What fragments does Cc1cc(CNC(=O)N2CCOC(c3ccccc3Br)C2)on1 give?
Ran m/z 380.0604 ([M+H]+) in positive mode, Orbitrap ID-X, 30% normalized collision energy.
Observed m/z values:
Tall:
242.0179 [C10H13BrNO+]
Medium:
224.0075 [C10H11BrN+],163.0994 [C10H13NO+]
Short:
130.0653 [C9H8N+],145.0887 [C10H11N+],197.9916 [C8H9BrN+],144.0809 [C10H10N+],182.9808 [C8H8Br+]
